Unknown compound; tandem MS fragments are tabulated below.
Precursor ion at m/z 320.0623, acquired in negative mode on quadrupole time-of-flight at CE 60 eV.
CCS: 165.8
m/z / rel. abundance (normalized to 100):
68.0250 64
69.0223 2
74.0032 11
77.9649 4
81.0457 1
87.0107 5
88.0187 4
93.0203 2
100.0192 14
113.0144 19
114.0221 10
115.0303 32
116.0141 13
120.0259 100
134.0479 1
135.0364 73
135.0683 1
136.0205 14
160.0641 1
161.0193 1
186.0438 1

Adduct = [M-H]-
Formula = C13H12FN5O2S
Smiles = N#Cc1c(F)cccc1S(=O)(=O)NC1CCCn2ncnc21
